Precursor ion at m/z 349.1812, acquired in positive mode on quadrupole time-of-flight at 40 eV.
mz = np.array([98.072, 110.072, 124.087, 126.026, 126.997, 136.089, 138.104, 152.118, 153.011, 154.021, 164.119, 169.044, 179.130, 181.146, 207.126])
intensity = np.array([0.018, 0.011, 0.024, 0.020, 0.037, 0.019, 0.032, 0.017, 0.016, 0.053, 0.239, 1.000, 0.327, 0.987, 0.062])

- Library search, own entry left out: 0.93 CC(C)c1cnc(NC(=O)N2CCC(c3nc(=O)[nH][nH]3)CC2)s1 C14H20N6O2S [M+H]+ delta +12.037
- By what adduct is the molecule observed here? [M+H]+
- Best-fit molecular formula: C16H24N6OS
- Deduce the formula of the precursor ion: C16H25N6OS+
- Structure, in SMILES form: CCc1nc(C2CCN(C(=O)Nc3ncc(C(C)C)s3)CC2)n[nH]1
